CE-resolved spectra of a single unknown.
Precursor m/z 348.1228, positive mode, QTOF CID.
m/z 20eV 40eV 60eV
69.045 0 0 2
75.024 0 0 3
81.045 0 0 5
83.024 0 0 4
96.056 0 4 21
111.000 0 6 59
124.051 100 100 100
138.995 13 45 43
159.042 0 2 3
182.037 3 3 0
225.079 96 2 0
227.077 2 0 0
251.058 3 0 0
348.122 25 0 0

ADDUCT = [M+H]+
FRAGMENTS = 225.079 C11H14ClN2O+; 138.995 C7H4ClO+; 124.051 C5H6N3O+; 111.000 C6H4Cl+; 96.056 C4H6N3+
FORMULA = C16H18ClN5O2
SMILES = Cn1nccc1NC(=O)N1CCN(C(=O)c2cccc(Cl)c2)CC1
NAME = 4-(3-chlorobenzoyl)-N-(1-methyl-1H-pyrazol-5-yl)piperazine-1-carboxamide
